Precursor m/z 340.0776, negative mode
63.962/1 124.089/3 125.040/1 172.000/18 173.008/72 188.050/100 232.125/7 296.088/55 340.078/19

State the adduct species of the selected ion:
[M-H]-
Best-fit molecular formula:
C14H16FN3O4S
Putative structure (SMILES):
CCc1nn(C)cc1NS(=O)(=O)c1cc(F)c(C)c(C(=O)O)c1
Can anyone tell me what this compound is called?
5-[(3-ethyl-1-methyl-1H-pyrazol-4-yl)sulfamoyl]-3-fluoro-2-methylbenzoic acid
MS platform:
Bruker timsTOF Pro 2
CE:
20 eV
CCS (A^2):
172.5
